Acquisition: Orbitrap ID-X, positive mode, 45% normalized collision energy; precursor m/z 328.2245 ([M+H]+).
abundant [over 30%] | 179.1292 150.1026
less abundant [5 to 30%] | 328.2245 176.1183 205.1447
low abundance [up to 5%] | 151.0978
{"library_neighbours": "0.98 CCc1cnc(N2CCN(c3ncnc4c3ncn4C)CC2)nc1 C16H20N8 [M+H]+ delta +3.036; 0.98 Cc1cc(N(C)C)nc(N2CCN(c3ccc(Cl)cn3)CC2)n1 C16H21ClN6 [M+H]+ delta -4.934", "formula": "C17H25N7", "fragments": "205.1447 C11H17N4+, 179.1292 C9H15N4+, 176.1183 C10H14N3+, 151.0978 C7H11N4+, 150.1026 C8H12N3+", "groups": "piperazine; pyrimidine", "smiles": "CCNc1cc(C)nc(N2CCN(c3ncc(CC)cn3)CC2)n1"}
